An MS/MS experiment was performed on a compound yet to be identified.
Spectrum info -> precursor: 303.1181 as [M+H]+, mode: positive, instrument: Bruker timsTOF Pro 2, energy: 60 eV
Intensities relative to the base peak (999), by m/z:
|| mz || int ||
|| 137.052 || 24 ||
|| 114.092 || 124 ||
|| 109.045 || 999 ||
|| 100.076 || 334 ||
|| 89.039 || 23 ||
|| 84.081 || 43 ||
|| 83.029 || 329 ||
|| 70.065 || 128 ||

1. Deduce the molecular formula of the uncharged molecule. C13H19FN2O3S
2. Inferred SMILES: c1(S(=O)(=O)NCCN2CCOCC2)ccc(F)c(C)c1
